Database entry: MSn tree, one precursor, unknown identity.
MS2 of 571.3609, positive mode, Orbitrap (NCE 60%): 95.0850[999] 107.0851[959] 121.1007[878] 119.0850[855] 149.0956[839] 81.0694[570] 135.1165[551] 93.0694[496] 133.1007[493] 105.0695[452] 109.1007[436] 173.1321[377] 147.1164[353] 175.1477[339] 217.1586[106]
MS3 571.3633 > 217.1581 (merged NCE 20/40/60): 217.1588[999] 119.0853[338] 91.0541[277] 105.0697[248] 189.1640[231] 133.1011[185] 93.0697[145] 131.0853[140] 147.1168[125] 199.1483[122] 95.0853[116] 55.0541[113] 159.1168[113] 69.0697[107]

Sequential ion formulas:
C34H51O7+ -(C19H30O6)-> C15H21O+
Adduct: [M+H]+
Formula: C34H50O7
Smiles: CC1(C(=O)O)CCC2(C)CCC3(C)C(=CC(=O)C4C5(C)CCC(OC(=O)CCC(=O)O)C(C)(C)C5CCC43C)C2C1
Name: carbenoxolone
